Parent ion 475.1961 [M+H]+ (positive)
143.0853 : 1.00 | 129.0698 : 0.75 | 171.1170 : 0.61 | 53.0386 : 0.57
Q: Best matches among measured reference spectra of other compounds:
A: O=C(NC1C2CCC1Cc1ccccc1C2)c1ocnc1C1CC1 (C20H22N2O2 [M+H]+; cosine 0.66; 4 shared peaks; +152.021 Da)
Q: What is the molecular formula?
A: C25H30O9
Q: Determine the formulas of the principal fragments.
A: 171.1170 C13H15+, 143.0853 C11H11+, 129.0698 C10H9+
Q: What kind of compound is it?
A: Prenol lipids / Terpene lactones
Q: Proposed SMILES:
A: C=C1CC(OC(=O)C(=CCO)COC(=O)C(C)=CCO)C2C(=C)C(=O)OC2C2C(C)C(=O)CC12
Q: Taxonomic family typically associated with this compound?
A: Asteraceae
Q: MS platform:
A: Orbitrap ID-X
Q: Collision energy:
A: NCE 60
